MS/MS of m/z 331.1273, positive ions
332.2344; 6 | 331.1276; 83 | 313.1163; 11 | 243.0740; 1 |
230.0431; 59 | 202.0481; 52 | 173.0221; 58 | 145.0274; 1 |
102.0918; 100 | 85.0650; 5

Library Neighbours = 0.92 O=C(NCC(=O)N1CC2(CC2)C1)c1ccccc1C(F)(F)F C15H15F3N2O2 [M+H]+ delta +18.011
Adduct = [M+H]+
Neutral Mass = 330.1191
Formula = C15H17F3N2O3
Name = N-[(oxolan-3-yl)methyl]-2-{[4-(trifluoromethyl)phenyl]formamido}acetamide
Smiles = O=C(CNC(=O)c1ccc(C(F)(F)F)cc1)NCC1CCOC1
Instrument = Bruker timsTOF Pro 2
Collision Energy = 20 eV
Ccs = 179.5
